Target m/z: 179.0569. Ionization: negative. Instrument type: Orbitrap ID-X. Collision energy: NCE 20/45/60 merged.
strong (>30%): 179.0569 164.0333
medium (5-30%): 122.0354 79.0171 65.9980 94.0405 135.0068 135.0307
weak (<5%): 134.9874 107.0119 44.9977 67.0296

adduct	[M-H]-
neutral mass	180.0647
formula	C7H8N4O2
fragments	164.0333 C6H4N4O2-, 135.0307 C5H3N4O-, 135.0068 C5HN3O2-
neutral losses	CH3 (a methyl radical) to 164.0333
rdbe	6
np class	Alkaloids > Pseudoalkaloids > Purine alkaloids
name	theophylline
smiles	Cn1c(=O)c2[nH]cnc2n(C)c1=O
